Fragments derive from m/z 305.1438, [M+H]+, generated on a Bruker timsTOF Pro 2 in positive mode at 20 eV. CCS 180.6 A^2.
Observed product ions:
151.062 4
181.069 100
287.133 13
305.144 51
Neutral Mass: 304.1358
Precursor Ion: C15H21N4OS+
Fragments: 287.133 C15H19N4S+, 181.069 C10H13OS+, 151.062 C6H7N4O+
Neutral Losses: H2O (water) to 287.133
Formula: C15H20N4OS
Rdbe: 8
Groups: amide, thiophene, pyrimidine
Smiles: CCCc1sc(C(=O)NCc2nccc(N)n2)cc1CC
